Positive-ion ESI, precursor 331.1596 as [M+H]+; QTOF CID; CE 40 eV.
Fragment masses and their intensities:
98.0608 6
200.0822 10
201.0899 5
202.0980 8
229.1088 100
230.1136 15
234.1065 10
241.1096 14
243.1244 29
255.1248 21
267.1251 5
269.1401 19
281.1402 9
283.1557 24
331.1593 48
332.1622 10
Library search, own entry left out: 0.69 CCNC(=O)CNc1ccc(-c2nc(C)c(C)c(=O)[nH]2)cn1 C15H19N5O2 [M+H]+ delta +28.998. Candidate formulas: C17H22N4OS (+2.7 ppm), C12H28FN2O3PS (-5.8 ppm), C13H28ClFN2O2S (-6.3 ppm); 46 CHNOPSFCl formulas within 10 ppm. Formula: C17H22N4OS. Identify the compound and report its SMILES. CSCC1CCN(c2ccc(-c3nc(C)c(C)c(=O)[nH]3)cn2)C1. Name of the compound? 5,6-dimethyl-2-(6-{3-[(methylsulfanyl)methyl]pyrrolidin-1-yl}pyridin-3-yl)-3,4-dihydropyrimidin-4-one.
